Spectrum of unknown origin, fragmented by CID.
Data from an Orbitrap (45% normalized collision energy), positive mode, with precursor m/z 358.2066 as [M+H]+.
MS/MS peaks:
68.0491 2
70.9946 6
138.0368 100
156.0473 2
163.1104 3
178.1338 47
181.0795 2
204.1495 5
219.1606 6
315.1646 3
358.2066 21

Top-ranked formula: C19H27N5S
Connectivity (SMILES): c1(CN2CCN(c3cc(C(C)(C)C)ncn3)CC2)csc(C2CC2)n1
